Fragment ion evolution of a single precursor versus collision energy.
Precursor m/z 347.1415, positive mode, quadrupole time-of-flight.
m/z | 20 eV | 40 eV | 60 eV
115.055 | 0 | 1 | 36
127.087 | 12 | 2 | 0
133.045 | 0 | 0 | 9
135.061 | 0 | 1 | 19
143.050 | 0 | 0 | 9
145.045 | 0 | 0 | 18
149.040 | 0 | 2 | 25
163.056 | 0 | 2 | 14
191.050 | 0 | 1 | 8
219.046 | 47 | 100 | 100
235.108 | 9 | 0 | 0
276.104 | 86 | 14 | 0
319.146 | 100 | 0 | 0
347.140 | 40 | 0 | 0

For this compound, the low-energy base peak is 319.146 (C17H20FN2O3+) and the high-energy base peak is 219.046 (C12H8FO3+).
{"adduct": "[M+H]+", "fragments": "319.146 C17H20FN2O3+; 276.104 C15H15FNO3+; 219.046 C12H8FO3+; 163.056 C10H8FO+; 145.045 C10H6F+; 127.087 C6H11N2O+", "formula": "C18H19FN2O4", "smiles": "CC1C(=O)NCCCN1C(=O)c1ccc(COc2ccc(F)cc2)o1"}
